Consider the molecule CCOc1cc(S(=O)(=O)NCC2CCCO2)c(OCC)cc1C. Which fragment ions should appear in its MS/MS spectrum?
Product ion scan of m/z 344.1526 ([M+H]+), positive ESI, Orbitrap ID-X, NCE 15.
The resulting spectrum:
344.151 211 C16H26NO5S+
280.191 81
261.079 42
243.069 33 C11H15O4S+
199.042 92 C9H11O3S+
195.101 24
180.114 999 C11H16O2+
179.107 78 C11H15O2+
164.037 78 C5H10NO3S+
151.075 56 C9H11O2+
85.065 39 C5H9O+
84.081 254 C5H10N+
